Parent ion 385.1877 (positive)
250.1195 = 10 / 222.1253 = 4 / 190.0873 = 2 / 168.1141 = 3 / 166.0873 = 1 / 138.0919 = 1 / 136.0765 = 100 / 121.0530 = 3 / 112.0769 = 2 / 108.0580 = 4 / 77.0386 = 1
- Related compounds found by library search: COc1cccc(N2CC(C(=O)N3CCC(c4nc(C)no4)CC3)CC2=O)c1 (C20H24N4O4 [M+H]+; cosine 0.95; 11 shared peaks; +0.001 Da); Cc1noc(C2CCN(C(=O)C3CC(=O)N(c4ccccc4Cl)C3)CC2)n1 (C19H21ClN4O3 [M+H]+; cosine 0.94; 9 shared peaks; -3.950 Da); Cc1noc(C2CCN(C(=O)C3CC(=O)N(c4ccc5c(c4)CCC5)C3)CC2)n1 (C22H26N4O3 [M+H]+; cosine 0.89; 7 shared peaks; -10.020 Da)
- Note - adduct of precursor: [M+K]+
- Neutral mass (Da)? 346.2256
- Which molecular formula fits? C20H30N2O3
- Precursor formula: C20H30KN2O3+
- Annotate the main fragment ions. 136.0765 C8H10NO+, 108.0580 C7H8O+
- Write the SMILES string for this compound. O=C(C1CCCN1C(=O)C12CC3CC(CC(C3)C1)C2)N1CCC(O)C1
- Instrument: Bruker timsTOF Pro 2
- Which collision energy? 40 eV
- Collision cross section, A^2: 190.9
